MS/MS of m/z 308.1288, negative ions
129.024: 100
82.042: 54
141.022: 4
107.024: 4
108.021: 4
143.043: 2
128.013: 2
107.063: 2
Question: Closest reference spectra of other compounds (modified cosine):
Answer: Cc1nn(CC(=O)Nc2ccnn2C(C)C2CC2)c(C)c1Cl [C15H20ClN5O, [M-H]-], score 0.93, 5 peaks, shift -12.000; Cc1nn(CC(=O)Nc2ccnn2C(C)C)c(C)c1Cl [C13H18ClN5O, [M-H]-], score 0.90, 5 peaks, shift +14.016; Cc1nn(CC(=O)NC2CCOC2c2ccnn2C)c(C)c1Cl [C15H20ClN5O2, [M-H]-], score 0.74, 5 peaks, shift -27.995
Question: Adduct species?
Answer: [M-H]-
Question: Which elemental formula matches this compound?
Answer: C14H20ClN5O
Question: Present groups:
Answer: amide, pyrazole, aryl chloride
Question: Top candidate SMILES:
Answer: CCCCn1nccc1NC(=O)Cn1nc(C)c(Cl)c1C
Question: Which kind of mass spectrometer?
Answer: Bruker timsTOF Pro 2
Question: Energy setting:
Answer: 60 eV
Question: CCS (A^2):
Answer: 172.8
